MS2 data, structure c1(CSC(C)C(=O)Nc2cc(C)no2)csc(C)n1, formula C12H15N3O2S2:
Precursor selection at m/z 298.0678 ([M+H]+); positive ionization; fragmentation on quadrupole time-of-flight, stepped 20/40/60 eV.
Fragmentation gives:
high, over 30% | 112.022 [C5H6NS+] 172.025 [C7H10NS2+]
mid, 5 to 30% | 70.995 [C3H3S+] 114.018 174.021 200.020 [C8H10NOS2+] 298.068 [C12H16N3O2S2+]
low, up to 5% | 99.055 [C4H7N2O+]
CCS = 162.9
